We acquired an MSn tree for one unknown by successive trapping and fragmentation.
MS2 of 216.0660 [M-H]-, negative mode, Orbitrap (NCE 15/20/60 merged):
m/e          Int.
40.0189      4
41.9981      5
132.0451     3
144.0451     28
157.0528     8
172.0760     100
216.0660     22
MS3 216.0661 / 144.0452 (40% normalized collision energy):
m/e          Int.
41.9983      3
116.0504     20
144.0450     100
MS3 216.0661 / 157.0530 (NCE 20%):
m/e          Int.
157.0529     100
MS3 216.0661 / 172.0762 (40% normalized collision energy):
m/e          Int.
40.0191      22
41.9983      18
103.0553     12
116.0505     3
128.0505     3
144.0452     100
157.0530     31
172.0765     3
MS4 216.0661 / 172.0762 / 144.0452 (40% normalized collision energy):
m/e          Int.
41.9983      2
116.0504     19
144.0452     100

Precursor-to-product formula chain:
C12H10NO3-, minus C3H4O2 gives C9H6NO-
C12H10NO3-, minus C2H3O2 gives C10H7NO-
C12H10NO3-, minus CO2 gives C11H10NO-, minus C2H4 gives C9H6NO-
Q: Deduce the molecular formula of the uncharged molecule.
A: C12H11NO3
Q: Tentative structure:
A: CC(C(=O)O)n1ccc2ccccc2c1=O
